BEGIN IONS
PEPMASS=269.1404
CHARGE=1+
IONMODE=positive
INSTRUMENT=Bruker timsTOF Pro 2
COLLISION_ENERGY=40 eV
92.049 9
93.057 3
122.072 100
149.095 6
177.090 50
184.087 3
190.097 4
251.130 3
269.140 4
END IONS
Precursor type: [M+H]+
How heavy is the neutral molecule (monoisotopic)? 268.1324
Formulas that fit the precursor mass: C7H18ClFN8 (+1.6 ppm), C15H16N4O (+2.7 ppm), C9H18F2N4O3 (-5.9 ppm); 18 CHNOPSFCl formulas within 10 ppm
Which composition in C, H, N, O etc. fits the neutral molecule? C15H16N4O
Report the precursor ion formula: C15H17N4O+
Suggested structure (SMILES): O=C1CCCN1c1ccc(NCc2ccccn2)nc1
Proper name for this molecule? 1-(6-{[(pyridin-2-yl)methyl]amino}pyridin-3-yl)pyrrolidin-2-one
